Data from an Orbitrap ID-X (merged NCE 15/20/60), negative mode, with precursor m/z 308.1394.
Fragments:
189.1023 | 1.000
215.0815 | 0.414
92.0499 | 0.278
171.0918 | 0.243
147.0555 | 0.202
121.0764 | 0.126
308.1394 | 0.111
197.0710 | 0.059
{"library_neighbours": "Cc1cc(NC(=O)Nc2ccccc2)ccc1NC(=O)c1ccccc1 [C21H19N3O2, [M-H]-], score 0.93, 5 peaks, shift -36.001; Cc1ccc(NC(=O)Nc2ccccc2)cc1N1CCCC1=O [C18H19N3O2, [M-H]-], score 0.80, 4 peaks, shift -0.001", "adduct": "[M-H]-", "formula": "C18H19N3O2", "precursor_ion": "C18H18N3O2-", "name": "N-{3-[(anilinocarbonyl)amino]-2-methylphenyl}cyclopropanecarboxamide", "smiles": "Cc1c(NC(=O)Nc2ccccc2)cccc1NC(=O)C1CC1"}
